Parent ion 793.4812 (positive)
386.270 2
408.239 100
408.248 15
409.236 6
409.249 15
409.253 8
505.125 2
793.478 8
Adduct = [2M+Na]+
Formula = C21H31N5O2
Instrument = Bruker timsTOF Pro 2
Collision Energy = 20 eV
